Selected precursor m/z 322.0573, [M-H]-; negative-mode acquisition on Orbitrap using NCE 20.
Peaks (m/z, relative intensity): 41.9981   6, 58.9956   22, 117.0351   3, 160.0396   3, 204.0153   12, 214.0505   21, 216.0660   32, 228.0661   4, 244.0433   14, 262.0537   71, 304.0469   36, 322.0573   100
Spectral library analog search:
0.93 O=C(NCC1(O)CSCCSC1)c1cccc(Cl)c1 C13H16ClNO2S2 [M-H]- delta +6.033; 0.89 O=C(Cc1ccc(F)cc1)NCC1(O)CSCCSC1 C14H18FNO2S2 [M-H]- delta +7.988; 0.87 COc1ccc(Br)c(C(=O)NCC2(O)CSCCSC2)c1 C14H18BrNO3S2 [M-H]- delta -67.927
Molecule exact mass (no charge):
323.0650
Formula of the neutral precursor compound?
C15H17NO3S2
Report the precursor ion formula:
C15H16NO3S2-
Which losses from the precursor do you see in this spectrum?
H2O (water) to 304.0469
Motif-indicating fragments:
41.9981 = cyanate
Elucidated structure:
O=C(NCC1(O)CSCCSC1)c1cc2ccccc2o1
